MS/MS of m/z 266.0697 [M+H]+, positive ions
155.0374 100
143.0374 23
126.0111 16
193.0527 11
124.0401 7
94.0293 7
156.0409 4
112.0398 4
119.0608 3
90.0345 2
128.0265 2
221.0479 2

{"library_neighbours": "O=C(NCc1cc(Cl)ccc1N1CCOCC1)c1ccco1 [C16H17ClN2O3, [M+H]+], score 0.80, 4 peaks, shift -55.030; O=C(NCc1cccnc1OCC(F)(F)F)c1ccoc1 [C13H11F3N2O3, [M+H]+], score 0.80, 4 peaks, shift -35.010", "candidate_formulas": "C7H15ClF3N3S (-1.2 ppm), C12H12ClN3O2 (+2.3 ppm), C10H17ClNO3P (-3.9 ppm); 28 CHNOPSFCl formulas within 10 ppm", "formula": "C12H12ClN3O2", "smiles": "Cc1ccnc(N2CC3C(=O)NC(=O)C3C2)c1Cl", "instrument": "Bruker timsTOF Pro 2", "collision_energy": "40 eV", "ccs": "154.2"}
